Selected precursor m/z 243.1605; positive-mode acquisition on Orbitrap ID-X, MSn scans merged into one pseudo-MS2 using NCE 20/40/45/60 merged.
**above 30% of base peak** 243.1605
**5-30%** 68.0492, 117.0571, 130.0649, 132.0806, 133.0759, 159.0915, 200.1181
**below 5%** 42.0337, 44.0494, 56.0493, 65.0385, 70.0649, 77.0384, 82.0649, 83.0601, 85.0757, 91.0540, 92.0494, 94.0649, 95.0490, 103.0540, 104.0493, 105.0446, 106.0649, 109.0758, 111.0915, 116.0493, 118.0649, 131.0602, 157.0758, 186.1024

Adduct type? [M+H]+. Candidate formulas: C14H18N4 (+0.3 ppm), C11H19FN4O (-4.4 ppm). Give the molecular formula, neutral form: C14H18N4. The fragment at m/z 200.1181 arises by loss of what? C2H5N. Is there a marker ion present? 77.0384 = phenyl. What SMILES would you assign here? Cc1cc(N2CCNCC2)n(-c2ccccc2)n1.
